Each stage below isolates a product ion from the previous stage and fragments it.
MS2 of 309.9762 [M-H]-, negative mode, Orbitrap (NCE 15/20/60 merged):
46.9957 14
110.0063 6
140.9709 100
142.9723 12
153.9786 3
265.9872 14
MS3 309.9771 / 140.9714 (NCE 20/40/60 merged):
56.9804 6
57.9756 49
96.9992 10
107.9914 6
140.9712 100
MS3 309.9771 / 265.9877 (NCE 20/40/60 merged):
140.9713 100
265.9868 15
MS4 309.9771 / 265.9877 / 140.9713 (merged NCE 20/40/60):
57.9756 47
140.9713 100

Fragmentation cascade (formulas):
C13H9ClNO2S2-, minus C8H6ClO2 gives C5H3NS2-
C13H9ClNO2S2-, minus CO2 gives C12H9ClNS2-, minus C7H6Cl gives C5H3NS2-
{"formula": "C13H10ClNO2S2", "smiles": "O=C(O)CSc1cccnc1Sc1ccc(Cl)cc1"}
